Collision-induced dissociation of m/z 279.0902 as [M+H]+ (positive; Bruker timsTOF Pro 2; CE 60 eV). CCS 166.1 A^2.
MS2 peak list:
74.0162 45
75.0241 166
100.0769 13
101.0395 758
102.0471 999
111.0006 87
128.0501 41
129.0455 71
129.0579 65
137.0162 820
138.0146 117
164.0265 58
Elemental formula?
C14H15ClN2O2
Proposed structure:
Clc1cccc(-c2nc(CN3CCOCC3)co2)c1
